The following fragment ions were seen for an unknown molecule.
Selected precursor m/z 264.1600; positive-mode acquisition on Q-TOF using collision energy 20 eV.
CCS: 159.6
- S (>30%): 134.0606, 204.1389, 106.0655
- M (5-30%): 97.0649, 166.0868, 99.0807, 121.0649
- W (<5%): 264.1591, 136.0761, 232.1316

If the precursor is [M+H]+, then M = 264.1600 - 1.0073 = 263.1527 Da.
Within 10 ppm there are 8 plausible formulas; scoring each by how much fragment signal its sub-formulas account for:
C8H21N7OS -0.4 ppm, 22%
C15H21NO3 +2.2 ppm, 99%
C10H22ClN5O +5.5 ppm, 39%
C9H22N5O2P +6.1 ppm, 30%
C8H18FN7O2 +8.1 ppm, 40%
On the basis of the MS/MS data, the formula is C15H21NO3 (+2.2 ppm; 6 rings and double bonds).
Assign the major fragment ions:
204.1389 C13H18NO+, loss of C2H4O2
166.0868 C9H12NO2+, loss of C6H10O
134.0606 C8H8NO+, loss of C7H14O2
106.0655 C7H8N+, loss of C8H14O3
97.0649 C6H9O+, loss of C9H13NO2
Assigned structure COC(C(=O)NC1(C)CCOCC1)c1ccccc1; molecular formula C15H21NO3.
